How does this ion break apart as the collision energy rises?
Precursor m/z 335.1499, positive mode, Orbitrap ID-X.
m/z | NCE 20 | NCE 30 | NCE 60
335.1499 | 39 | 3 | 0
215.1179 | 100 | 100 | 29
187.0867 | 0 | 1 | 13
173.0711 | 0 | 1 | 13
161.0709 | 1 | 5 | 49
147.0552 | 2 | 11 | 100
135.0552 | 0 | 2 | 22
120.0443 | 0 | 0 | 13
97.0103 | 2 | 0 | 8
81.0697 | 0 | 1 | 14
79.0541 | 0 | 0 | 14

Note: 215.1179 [C13H15N2O+] is the top peak at low CE, replaced by 147.0552 [C8H7N2O+] once the energy is high.
1. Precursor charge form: [M+H]+
2. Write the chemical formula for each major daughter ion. 215.1179 C13H15N2O+; 187.0867 C11H11N2O+; 173.0711 C10H9N2O+; 161.0709 C9H9N2O+; 147.0552 C8H7N2O+; 135.0552 C7H7N2O+; 120.0443 C7H6NO+; 81.0697 C6H9+
3. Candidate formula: C19H18N4O2
4. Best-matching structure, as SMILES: N#Cc1ccnc(OCC2CCN(c3nc4ccccc4o3)CC2)c1
